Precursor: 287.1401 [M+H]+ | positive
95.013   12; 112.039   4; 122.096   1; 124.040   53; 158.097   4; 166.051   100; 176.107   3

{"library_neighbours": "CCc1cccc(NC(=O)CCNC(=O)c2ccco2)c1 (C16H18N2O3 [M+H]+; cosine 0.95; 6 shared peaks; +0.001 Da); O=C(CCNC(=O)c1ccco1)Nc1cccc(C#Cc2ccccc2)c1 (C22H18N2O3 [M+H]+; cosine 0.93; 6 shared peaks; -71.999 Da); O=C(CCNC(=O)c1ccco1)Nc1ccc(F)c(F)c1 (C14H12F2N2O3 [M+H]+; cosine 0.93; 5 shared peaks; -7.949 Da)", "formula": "C16H18N2O3", "precursor_ion": "C16H19N2O3+", "smiles": "Cc1ccc(NC(=O)CCNC(=O)c2ccco2)cc1C", "instrument": "Bruker timsTOF Pro 2", "collision_energy": "20 eV", "ccs": "171.2"}
